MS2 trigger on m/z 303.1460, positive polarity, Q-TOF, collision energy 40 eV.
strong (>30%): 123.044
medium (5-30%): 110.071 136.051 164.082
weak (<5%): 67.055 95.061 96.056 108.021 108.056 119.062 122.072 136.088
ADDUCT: [M+H]+
FORMULA: C15H18N4O3
GROUPS: amide, lactam, furan, pyrazole
SMILES: CCc1ccc(C(=O)NC2CCN(c3cnn(C)c3)C2=O)o1
NAME: 5-ethyl-N-[1-(1-methyl-1H-pyrazol-4-yl)-2-oxopyrrolidin-3-yl]furan-2-carboxamide
